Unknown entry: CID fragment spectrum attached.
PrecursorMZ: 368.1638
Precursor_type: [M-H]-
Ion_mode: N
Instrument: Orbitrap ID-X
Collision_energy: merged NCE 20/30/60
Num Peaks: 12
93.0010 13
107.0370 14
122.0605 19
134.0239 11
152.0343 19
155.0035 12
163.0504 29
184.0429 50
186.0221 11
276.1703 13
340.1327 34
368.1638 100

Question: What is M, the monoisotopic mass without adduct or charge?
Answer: 369.1722
Question: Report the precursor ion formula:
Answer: C17H26N3O4S-
Question: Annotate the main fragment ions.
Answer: 340.1327 C15H22N3O4S-; 276.1703 C15H22N3O2-; 184.0429 C8H10NO2S-; 163.0504 C8H7N2O2-; 155.0035 C6H5NO2S-; 122.0605 C7H8NO-; 107.0370 C6H5NO-; 93.0010 C2H5O2S-
Question: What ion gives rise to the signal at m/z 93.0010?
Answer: C2H5O2S-
Question: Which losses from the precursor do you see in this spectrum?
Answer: C2H4 (ethylene) to 340.1327
Question: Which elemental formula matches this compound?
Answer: C17H27N3O4S
Question: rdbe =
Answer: 6
Question: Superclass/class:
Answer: Benzenoids > Benzene and substituted derivatives > Benzoic acids and derivatives
Question: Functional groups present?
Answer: amide; sulfone; methoxy; tertiary amine; aniline nitrogen; benzene ring; pyrrolidine
Question: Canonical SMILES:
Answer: c1(OC)cc(N)c(S(=O)(=O)CC)cc1C(=O)NCC1CCCN1CC
Question: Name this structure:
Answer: amisulpride
